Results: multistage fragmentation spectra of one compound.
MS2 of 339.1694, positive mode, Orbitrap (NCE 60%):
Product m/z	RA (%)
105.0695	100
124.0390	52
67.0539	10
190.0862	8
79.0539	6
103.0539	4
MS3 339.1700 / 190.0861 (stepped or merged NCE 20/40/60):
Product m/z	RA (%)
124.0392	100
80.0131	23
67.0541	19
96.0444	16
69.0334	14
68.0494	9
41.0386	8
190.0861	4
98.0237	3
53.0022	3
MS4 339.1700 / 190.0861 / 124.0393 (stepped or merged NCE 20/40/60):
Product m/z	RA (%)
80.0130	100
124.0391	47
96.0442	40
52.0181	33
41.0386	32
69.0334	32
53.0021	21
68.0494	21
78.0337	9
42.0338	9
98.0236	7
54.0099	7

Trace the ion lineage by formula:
C20H23N2O3+, minus C9H11NO gives C11H12NO2+, minus C5H6 gives C6H6NO2+
How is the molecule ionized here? [M+H]+. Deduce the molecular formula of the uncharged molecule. C20H22N2O3. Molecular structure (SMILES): CC(NC(=O)C(C)N1C(=O)C2C3C=CC(C3)C2C1=O)c1ccccc1. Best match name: 2-(1,3-dioxo-1,3,3a,4,7,7a-hexahydro-2H-4,7-methanoisoindol-2-yl)-N-(1-phenylethyl)propanamide.
